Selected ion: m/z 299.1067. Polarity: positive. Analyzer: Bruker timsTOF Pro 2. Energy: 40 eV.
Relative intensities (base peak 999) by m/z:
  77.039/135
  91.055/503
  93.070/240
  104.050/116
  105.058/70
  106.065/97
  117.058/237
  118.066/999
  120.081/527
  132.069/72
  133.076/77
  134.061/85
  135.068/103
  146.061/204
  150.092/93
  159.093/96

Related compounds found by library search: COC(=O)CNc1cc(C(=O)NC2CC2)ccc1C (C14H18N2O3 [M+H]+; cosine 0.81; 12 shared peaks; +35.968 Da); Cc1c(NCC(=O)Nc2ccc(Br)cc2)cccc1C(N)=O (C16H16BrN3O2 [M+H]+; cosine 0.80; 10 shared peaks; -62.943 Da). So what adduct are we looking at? [M+H]+. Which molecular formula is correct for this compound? C13H18N2O4S. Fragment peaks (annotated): 146.061 C9H8NO+, 120.081 C8H10N+, 118.066 C8H8N+, 117.058 C8H7N+, 104.050 C7H6N+, 93.070 C7H9+, 91.055 C7H7+, 77.039 C6H5+. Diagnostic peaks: 77.039 = phenyl. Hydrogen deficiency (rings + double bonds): 6. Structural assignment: COC(=O)CNc1cccc(S(=O)(=O)NC2CC2)c1C.
